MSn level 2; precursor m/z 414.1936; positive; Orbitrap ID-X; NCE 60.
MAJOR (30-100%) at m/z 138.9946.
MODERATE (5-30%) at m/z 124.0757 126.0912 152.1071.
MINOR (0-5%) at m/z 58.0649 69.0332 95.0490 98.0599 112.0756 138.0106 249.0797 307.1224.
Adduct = [M+H]+
Formula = C23H28ClN3O2
Smiles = CN(CCCNC(=O)C1CCCN(C(=O)c2cccc(Cl)c2)C1)c1ccccc1
